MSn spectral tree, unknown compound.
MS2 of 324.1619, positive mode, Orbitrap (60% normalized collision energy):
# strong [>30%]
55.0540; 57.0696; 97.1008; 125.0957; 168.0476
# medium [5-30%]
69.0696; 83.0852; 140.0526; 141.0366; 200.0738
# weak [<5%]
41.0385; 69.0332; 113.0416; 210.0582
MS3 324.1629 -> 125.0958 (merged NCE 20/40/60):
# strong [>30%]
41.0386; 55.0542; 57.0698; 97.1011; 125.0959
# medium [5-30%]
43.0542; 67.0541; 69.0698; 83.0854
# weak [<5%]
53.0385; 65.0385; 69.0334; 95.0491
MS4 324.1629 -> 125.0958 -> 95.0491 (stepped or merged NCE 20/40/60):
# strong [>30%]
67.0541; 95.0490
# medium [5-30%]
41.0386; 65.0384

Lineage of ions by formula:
C17H26NO3S+ -(C9H13NO2S)-> C8H13O+ -(C2H6)-> C6H7O+
{"adduct": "[M+H]+", "formula": "C17H25NO3S", "smiles": "COC(=O)c1c(NC(=O)C2C(C)(C)C2(C)C)sc(C)c1CC"}
